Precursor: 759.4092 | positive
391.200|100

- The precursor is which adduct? [2M+Na]+
- Predicted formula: C22H28N2O3
- Major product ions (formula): 391.200 C22H28N2NaO3+
- MS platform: Bruker timsTOF Pro 2
- Energy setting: 40 eV
- Collision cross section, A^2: 274.1
